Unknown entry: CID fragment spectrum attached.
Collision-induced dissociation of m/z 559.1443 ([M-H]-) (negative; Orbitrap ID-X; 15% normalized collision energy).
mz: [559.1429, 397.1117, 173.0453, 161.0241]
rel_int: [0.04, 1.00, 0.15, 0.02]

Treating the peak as [M-H]- leaves a neutral of 559.1443 + 1.0073 = 560.1516 Da.
We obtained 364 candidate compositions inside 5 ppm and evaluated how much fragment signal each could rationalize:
C24H20N10O7 -0.1 ppm, 100%
C22H28F4O12 -0.2 ppm, 100%
C27H28O13 -2.5 ppm, 100%
Tie-break: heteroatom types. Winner C27H28O13 (-2.5 ppm, RDBE 14); runner-up C24H20N10O7 needs more element kinds.
Explained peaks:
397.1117 C18H21O10-, loss of a caffeoyl unit (C9H6O3)
173.0453 C7H9O5-, loss of C20H18O8
Which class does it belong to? Organooxygen compounds / Alcohols and polyols
Where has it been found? Gardenia jasminoides
The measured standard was 5-O-caffeoyl-4-O-sinapoylquinic acid (C27H28O13), SMILES C(=O)(C=Cc1ccc(O)c(O)c1)OC1CC(O)(C(=O)O)CC(O)C1OC(=O)C=Cc1cc(OC)c(O)c(OC)c1.
